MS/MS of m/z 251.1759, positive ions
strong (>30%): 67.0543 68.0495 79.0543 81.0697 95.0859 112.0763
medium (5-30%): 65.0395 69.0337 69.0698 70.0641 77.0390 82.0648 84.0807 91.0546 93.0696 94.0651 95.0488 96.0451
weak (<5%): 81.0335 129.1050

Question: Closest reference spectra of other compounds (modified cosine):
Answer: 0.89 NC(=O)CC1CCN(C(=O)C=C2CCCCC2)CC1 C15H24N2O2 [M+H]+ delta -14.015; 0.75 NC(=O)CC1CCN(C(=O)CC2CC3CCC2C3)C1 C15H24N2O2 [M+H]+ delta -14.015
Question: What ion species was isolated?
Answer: [M+H-H2O]+
Question: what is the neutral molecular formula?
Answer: C14H24N2O3
Question: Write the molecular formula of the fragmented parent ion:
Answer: C14H23N2O2+
Question: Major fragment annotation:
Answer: 112.0763 C6H10NO+, 95.0859 C7H11+, 68.0495 C4H6N+
Question: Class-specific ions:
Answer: 70.0641 = pyrrolinium (proline/pyrrolidine immonium)
Question: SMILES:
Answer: NC(=O)CC1CCN(C(=O)CC2(O)CCCCC2)C1
Question: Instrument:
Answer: Bruker timsTOF Pro 2
Question: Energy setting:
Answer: 60 eV
Question: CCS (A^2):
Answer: 158.2
